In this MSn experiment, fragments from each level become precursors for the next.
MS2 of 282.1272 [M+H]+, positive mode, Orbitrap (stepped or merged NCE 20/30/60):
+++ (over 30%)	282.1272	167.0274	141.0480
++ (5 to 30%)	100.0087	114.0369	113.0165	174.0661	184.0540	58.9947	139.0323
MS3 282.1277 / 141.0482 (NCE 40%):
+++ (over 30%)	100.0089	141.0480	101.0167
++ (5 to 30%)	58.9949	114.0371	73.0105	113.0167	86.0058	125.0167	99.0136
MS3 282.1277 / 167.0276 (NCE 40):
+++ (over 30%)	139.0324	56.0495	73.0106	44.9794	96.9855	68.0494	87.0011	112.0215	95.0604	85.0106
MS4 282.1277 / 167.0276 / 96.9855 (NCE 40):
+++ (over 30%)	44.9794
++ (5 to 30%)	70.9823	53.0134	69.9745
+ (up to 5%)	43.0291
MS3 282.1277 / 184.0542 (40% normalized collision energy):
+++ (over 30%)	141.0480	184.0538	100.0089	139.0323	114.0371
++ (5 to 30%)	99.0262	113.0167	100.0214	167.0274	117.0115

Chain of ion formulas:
C13H20N3O2S+, minus C7H11NO2 gives C6H9N2S+
C13H20N3O2S+, minus C6H13NO gives C7H7N2OS+, minus C4H6O gives C3HN2S+
C13H20N3O2S+, minus C6H10O gives C7H10N3OS+
Formula	C13H19N3O2S
Smiles	CC(NC(=O)c1cnc(NC2CC2)s1)C1CCOC1
